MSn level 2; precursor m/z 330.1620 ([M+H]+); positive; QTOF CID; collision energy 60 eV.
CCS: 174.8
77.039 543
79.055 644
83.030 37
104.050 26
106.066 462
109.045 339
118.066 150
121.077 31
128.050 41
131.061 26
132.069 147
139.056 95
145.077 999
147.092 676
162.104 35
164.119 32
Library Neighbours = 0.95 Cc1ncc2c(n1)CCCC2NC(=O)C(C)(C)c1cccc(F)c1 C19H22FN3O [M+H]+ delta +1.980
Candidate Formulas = C11H20FN9S (+0.3 ppm), C18H20FN3O2 (+2.3 ppm), C17H25ClFNO2 (-3.2 ppm), C10H19N9O4 (-3.9 ppm); 43 CHNOPSFCl formulas within 10 ppm
Formula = C18H20FN3O2
Fragments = 147.092 C9H11N2+; 139.056 C8H8FO+; 118.066 C8H8N+; 109.045 C7H6F+; 106.066 C7H8N+
Diagnostic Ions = 109.045 = fluorobenzyl
Smiles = COc1ccc(F)cc1CC(=O)NC1CCCc2nc(C)ncc21
